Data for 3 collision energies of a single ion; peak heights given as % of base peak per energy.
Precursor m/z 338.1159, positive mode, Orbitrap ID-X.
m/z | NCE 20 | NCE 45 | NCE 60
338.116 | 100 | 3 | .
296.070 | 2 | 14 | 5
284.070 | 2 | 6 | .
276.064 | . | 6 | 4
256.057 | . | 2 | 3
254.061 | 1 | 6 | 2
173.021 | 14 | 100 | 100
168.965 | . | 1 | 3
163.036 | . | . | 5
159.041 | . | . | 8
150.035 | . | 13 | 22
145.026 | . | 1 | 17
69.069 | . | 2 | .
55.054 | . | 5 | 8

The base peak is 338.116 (C18H16F4NO+) when the collision energy is low and 173.021 (C8H4F3O+) when it is high.
adduct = [M+H]+
fragments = 296.070 C15H10F4NO+, 173.021 C8H4F3O+, 150.035 C8H5FNO+, 145.026 C7H4F3+
formula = C18H15F4NO
smiles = FC(F)(F)c1cccc(C(=O)N2c3ccc(F)cc3CCC2C)c1
